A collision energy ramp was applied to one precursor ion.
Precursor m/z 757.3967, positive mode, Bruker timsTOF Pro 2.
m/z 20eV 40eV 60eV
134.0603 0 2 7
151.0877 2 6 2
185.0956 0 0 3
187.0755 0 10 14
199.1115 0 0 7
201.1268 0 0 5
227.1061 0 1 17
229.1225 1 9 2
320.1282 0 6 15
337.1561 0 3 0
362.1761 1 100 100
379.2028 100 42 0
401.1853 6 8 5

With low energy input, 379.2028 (C23H27N2O3+) is the prominent product ion; with high energy input, 362.1761 (C23H24NO3+) is.
- Anyone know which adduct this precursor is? [2M+H]+
- Which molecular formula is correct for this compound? C23H26N2O3
- Resolved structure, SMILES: CC(C)c1ccc2c(c1)C1(CCO2)CC1C(=O)NCc1cccc(C(N)=O)c1
